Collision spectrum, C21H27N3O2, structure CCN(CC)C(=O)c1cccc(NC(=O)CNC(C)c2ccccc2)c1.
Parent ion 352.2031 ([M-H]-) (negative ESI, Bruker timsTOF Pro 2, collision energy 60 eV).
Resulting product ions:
231.115	94
191.119	999
163.124	150
163.088	702
162.080	241
131.038	42
120.048	33
119.074	93
118.066	172
92.051	676
91.043	810
